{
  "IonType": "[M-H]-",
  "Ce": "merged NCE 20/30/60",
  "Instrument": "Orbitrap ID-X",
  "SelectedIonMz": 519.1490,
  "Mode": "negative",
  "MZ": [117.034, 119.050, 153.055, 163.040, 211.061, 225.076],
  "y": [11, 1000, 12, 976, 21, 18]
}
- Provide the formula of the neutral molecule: C25H28O12
- Molecule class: Phenylpropanoids and polyketides > Tannins > Hydrolyzable tannins
- Which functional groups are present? carboxylic acid, ester, alcohol, methoxy, glycoside, benzene ring
- Report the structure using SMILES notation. COc1cc(C(=O)OCC2OC(Oc3ccccc3C=CC(=O)O)C(O)C(O)C2O)cc(OC)c1OC
